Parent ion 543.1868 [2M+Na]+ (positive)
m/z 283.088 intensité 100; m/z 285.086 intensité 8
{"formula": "C14H16N2OS", "precursor_ion": "C28H32N4NaO2S2+", "instrument": "Bruker timsTOF Pro 2", "collision_energy": "20 eV", "ccs": "248.2"}
